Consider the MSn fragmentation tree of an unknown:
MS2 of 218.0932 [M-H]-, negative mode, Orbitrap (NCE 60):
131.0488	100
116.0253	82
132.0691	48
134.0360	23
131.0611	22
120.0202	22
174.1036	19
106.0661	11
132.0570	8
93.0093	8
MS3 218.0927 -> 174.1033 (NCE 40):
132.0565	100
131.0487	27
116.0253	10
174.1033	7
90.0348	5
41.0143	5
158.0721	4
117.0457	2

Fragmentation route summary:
C11H12N3O2- -(CO2)-> C10H12N3-
Q: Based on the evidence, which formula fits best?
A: C11H13N3O2
Q: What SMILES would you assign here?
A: Cc1cc(C(=O)O)c2cnn(C(C)C)c2n1
